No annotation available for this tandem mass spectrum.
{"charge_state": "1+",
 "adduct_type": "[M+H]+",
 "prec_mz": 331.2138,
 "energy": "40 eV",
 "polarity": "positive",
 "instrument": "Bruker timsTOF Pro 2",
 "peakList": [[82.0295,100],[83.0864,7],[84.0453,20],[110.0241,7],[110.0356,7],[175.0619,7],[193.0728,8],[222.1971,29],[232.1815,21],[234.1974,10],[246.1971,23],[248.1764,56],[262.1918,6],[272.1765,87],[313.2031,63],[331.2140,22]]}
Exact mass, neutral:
330.2056
Which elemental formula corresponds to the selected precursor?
C18H27N4O2+
Give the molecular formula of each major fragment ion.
313.2031 C18H25N4O+; 248.1764 C14H22N3O+; 232.1815 C14H22N3+; 222.1971 C13H24N3+; 193.0728 C8H9N4O2+; 110.0241 C5H4NO2+; 84.0453 C4H6NO+; 82.0295 C4H4NO+
What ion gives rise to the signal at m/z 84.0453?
C4H6NO+
Neutral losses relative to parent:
H2O (water) to 313.2031
Formula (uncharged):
C18H26N4O2
double_bond_equivalents:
8
Structural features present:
amide, pyrazole
What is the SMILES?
Cc1cc(C(=O)Nc2cc(C3CCC(C(C)(C)C)CC3)n[nH]2)on1
